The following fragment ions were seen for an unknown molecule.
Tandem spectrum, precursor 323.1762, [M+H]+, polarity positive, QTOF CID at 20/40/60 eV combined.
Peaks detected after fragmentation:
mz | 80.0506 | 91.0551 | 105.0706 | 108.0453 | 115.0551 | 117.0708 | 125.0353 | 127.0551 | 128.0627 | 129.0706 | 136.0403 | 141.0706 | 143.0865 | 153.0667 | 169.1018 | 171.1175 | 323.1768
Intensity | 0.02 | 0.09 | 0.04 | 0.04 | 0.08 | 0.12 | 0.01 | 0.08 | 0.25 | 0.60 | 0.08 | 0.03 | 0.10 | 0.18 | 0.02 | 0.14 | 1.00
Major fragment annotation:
171.1175 C13H15+, 153.0667 C7H9N2O2+, 129.0706 C10H9+, 128.0627 C10H8+, 117.0708 C9H9+
Candidate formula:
C20H22N2O2
Unsaturation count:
11
SMILES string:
O=C(NC1C2CCC1Cc1ccccc1C2)c1ocnc1C1CC1
